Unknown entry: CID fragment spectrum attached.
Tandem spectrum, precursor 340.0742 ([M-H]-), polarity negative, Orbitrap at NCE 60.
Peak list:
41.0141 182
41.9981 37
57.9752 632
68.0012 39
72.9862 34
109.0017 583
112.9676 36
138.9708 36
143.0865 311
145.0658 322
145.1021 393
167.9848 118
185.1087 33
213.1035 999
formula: C15H14F3N3OS
smiles: Cc1cc(C)cc(C2(C(=O)Nc3nnc(C(F)(F)F)s3)CC2)c1
